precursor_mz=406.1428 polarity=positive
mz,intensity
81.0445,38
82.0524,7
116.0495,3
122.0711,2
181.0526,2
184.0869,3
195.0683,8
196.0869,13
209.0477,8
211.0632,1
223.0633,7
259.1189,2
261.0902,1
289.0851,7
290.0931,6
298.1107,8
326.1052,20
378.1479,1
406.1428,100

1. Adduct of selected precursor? [M+H]+
2. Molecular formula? C22H20ClN5O
3. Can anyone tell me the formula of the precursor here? C22H21ClN5O+
4. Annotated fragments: 290.0931 C14H15ClN4O+; 289.0851 C14H14ClN4O+; 223.0633 C11H12ClN2O+; 209.0477 C10H10ClN2O+; 196.0869 C12H10N3+; 195.0683 C10H12ClN2+; 82.0524 C4H6N2+; 81.0445 C4H5N2+
5. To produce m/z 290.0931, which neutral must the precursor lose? C8H6N
6. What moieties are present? lactam; tertiary amine; nitrile; benzene ring; piperazine; imidazole; aryl chloride
7. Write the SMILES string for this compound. N#Cc1ccc(Cn2cncc2CN2CCN(c3cccc(Cl)c3)C(=O)C2)cc1
8. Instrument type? Orbitrap ID-X
9. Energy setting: NCE 20%
